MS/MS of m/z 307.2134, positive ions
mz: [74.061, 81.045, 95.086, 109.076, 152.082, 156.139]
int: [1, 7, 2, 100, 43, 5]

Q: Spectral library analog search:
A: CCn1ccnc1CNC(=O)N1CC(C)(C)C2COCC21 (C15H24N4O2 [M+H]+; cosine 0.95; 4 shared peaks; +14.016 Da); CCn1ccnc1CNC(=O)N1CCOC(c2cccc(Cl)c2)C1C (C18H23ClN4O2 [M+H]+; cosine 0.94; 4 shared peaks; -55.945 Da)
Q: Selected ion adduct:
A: [M+H]+
Q: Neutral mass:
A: 306.2056
Q: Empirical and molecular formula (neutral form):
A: C16H26N4O2
Q: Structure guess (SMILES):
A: CCn1ccnc1CNC(=O)N1CCOCC(C2CCC2)C1
Q: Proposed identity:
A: 6-cyclobutyl-N-[(1-ethyl-1H-imidazol-2-yl)methyl]-1,4-oxazepane-4-carboxamide
Q: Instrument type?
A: Bruker timsTOF Pro 2
Q: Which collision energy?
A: 40 eV
Q: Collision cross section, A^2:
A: 175.9
